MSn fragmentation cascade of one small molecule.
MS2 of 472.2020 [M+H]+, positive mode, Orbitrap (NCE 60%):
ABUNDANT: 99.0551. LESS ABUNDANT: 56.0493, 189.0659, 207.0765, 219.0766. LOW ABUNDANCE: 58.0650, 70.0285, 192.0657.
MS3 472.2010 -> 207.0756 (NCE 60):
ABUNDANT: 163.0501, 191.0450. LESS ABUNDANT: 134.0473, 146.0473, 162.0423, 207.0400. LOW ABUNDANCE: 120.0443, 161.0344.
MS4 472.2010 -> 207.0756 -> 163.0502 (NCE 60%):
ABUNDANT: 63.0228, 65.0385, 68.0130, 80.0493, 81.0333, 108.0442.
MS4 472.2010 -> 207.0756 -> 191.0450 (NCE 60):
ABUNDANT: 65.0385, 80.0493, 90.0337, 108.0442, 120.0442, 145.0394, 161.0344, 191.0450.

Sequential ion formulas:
C23H30N5O4S+ -(C13H19N3OS)-> C10H11N2O3+ -(C2H4O)-> C8H7N2O2+
C23H30N5O4S+ -(C13H19N3OS)-> C10H11N2O3+ -(CH4)-> C9H7N2O3+
Which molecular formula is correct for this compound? C23H29N5O4S
Top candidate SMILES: CCN(Cc1nc2cc(OC)c(OC)cc2c(=O)[nH]1)C(=O)NCCN1CCc2sccc2C1
